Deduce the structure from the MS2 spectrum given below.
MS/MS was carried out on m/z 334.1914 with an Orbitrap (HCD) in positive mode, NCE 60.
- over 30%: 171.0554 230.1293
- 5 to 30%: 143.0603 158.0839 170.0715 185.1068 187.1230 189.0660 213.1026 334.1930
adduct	[M+H]+
formula	C21H23N3O
groups	amide, benzene ring, pyridine
smiles	CCCn1cc(-c2ccncc2)cc1C(=O)NC(C)c1ccccc1
name	N-(1-PHENYLETHYL)-1-PROPYL-4-(PYRIDIN-4-YL)-1H-PYRROLE-2-CARBOXAMIDE
